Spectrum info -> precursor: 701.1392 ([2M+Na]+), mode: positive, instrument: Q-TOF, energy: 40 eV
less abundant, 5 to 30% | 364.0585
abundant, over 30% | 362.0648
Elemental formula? C13H16F3NO4S
